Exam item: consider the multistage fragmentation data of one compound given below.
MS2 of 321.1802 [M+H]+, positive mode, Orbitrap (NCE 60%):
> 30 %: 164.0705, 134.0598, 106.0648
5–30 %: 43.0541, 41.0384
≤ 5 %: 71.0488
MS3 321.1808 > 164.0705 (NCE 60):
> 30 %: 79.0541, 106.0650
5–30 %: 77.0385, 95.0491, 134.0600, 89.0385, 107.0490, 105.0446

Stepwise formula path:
C17H25N2O4+ -(C8H15NO2)-> C9H10NO2+
Which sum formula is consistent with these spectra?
C17H24N2O4
SMILES:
CC(C)C(=O)NCC(c1ccc2c(c1)OCO2)N1CCOCC1
